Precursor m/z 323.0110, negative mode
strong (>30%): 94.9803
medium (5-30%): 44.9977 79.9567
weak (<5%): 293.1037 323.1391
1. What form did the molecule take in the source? [M+HCOO]-
2. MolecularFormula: C6H14O8S2
3. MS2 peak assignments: 94.9803 CH3O3S-; 79.9567 O3S-
4. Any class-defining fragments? 79.9567 = SO3 radical anion
5. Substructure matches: alcohol
6. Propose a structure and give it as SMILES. CS(=O)(=O)OCC(O)C(O)COS(C)(=O)=O
7. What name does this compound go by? Treosulfan
8. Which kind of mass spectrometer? Orbitrap ID-X
9. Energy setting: merged NCE 15/20/60
